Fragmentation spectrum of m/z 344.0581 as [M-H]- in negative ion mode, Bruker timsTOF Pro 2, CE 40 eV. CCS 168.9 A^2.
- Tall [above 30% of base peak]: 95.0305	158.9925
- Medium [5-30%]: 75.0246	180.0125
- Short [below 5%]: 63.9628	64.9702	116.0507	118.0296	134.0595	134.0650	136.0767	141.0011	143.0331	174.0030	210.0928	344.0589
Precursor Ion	C15H13F3NO3S-
Formula	C15H14F3NO3S
Smiles	CC(NS(=O)(=O)c1ccccc1F)c1cccc(OC(F)F)c1
